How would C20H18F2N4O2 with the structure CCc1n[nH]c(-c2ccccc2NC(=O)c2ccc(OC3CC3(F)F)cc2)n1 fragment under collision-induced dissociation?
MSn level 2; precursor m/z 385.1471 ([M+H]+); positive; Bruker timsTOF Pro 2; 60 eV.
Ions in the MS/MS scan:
strong (>30%): 77.021 [C3H3F2+] 121.029 [C7H5O2+]
medium (5-30%): 93.034
weak (<5%): 147.044 [C9H7O2+] 247.091
